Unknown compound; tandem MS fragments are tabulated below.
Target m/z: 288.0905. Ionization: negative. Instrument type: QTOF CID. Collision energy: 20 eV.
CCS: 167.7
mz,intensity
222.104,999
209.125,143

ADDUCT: [M+Cl]-
FORMULA: C15H15N3O
NAME: 6-[(1-hydroxy-2-phenylpropan-2-yl)amino]pyridine-3-carbonitrile
SMILES: CC(CO)(Nc1ccc(C#N)cn1)c1ccccc1
